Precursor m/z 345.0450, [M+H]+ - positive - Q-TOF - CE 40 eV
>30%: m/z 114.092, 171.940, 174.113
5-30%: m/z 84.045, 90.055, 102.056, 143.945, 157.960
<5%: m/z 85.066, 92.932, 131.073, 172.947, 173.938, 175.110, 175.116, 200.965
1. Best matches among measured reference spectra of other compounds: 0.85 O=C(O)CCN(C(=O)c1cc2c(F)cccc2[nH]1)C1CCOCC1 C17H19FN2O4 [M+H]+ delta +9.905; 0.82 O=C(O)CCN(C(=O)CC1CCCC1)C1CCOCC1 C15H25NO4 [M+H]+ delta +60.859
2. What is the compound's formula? C13H17BrN2O4
3. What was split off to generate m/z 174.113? C5H2BrNO
4. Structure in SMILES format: O=C(O)CCN(C(=O)c1cc(Br)c[nH]1)C1CCOCC1
